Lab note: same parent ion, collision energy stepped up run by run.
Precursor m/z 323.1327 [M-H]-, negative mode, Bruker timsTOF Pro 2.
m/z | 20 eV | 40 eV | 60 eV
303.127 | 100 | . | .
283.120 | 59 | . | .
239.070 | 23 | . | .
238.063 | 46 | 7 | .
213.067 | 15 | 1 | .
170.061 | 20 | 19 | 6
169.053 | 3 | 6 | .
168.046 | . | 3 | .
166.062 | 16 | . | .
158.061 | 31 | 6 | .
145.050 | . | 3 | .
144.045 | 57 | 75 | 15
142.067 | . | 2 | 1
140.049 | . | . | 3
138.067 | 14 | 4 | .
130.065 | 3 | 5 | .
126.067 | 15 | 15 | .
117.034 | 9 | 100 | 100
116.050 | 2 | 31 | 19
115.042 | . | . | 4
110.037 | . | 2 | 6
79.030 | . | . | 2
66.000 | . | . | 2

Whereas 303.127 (C15H16FN4O2-) is the most intense fragment under gentle conditions, 117.034 (C8H5O-) prevails under harsh ones.
fragments	303.127 C15H16FN4O2-; 283.120 C15H15N4O2-; 239.070 C13H9N3O2-; 238.063 C13H8N3O2-; 213.067 C12H9N2O2-; 170.061 C11H8NO-; 166.062 C7H8N3O2-; 158.061 C10H8NO-
formula	C15H18F2N4O2
smiles	CN(C)c1noc(CCC(=O)NC(c2ccccc2)C(F)F)n1
